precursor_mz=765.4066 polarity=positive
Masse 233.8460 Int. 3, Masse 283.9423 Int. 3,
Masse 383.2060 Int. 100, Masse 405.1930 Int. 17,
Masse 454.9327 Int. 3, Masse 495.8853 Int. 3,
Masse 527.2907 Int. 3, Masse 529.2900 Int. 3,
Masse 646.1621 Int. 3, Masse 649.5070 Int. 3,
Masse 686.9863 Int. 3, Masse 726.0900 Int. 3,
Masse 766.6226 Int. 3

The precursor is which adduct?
[2M+H]+
Mass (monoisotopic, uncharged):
382.2005
What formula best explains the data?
C21H26N4O3
Instrument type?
Bruker timsTOF Pro 2
Energy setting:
20 eV
CCS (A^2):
265.5
